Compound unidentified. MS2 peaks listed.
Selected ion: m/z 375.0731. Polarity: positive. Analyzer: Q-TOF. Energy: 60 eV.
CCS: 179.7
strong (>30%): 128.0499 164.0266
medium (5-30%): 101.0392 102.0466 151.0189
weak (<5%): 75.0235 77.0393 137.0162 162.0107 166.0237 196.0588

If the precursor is [M+H]+, then M = 375.0731 - 1.0073 = 374.0658 Da.
Mass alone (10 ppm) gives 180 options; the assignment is C16H14ClF3N2O3, error +3.5 ppm, RDBE 9.
Fragment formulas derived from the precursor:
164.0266 C9H7ClN+, loss of C7H8F3NO3
128.0499 C9H6N+, loss of C7H9ClF3NO3
So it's O=C(Cn1ccc2ccc(Cl)cc21)N1CCC(C(=O)O)(C(F)(F)F)C1, which fits C16H14ClF3N2O3.
